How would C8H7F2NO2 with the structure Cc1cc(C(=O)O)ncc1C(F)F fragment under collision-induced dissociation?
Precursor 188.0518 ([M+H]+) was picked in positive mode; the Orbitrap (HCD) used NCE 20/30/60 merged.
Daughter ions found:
+++ (>30%): m/z 188.0515 [C8H8F2NO2+],160.0568 [C7H8F2NO+]
++ (5-30%): m/z 122.0400 [C7H5FN+],115.0353,113.0396,95.0290,92.0493 [C6H6N+]
+ (<5%): m/z 142.0464 [C7H6F2N+],120.0443 [C7H6NO+],102.0337 [C7H4N+],75.0227 [C6H3+],65.0383,51.0039 [CHF2+]
